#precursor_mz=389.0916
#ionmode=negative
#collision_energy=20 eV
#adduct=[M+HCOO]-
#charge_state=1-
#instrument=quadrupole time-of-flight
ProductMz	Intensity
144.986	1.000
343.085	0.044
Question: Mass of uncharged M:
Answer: 344.0939
Question: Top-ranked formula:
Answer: C15H18ClFN2O4
Question: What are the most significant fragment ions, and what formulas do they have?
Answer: 343.085 C15H17ClFN2O4-; 144.986 C6H3ClFO-
Question: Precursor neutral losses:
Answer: CH2O2 (formic acid from the adduct) to 343.085
Question: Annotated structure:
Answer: COCC1(C(N)=O)CCCN1C(=O)COc1ccc(F)c(Cl)c1
Question: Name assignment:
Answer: 1-[2-(3-chloro-4-fluorophenoxy)acetyl]-2-(methoxymethyl)pyrrolidine-2-carboxamide
